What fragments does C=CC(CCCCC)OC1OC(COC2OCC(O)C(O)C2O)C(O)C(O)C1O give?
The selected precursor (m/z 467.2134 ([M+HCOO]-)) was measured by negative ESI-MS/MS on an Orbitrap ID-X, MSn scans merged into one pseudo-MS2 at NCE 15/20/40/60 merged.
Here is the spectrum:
strong (>30%): 59.0137 71.0138 101.0244 113.0245 289.1644 421.2062
medium (5-30%): 73.0294 85.0294
